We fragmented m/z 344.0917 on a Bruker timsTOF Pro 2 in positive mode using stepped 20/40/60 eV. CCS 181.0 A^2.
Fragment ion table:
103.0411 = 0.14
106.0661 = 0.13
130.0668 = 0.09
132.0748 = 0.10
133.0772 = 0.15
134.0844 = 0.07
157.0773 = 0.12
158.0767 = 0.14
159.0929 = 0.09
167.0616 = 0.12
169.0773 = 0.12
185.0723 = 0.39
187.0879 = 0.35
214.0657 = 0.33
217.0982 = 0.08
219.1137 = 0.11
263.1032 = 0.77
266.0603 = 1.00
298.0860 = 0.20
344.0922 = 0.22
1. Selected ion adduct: [M+H]+
2. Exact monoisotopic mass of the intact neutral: 343.0838
3. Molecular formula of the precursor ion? C13H18N3O6S+
4. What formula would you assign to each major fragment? 266.0603 C11H12N3O3S+; 263.1032 C13H15N2O4+; 214.0657 C8H12N3O2S+; 187.0879 C11H11N2O+; 185.0723 C11H9N2O+
5. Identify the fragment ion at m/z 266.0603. C11H12N3O3S+
6. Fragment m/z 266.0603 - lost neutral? C2H6O3
7. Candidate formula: C13H17N3O6S
8. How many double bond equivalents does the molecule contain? 7
9. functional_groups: carboxylic acid, amide, methoxy, aniline nitrogen, sulfonamide, benzene ring
10. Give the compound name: 2-methoxy-2-methyl-2-[(1-sulfamoyl-2,3-dihydro-1H-indol-6-yl)carbamoyl]acetic acid
11. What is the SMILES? COC(C)(C(=O)O)C(=O)Nc1ccc2c(c1)N(S(N)(=O)=O)CC2
